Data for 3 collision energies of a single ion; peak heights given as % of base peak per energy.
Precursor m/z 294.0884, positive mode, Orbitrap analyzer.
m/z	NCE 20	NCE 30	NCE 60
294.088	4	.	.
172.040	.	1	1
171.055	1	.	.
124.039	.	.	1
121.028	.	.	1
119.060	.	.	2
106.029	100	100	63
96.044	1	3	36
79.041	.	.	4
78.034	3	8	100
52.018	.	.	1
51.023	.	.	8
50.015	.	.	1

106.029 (C6H4NO+) dominates at low energy and 78.034 (C5H4N+) at high energy.
adduct	[M+H]+
fragments	106.029 C6H4NO+; 78.034 C5H4N+
formula	C16H11N3O3
smiles	O=C(NN=Cc1coc2ccccc2c1=O)c1cccnc1
name	STAT5 Inhibitor
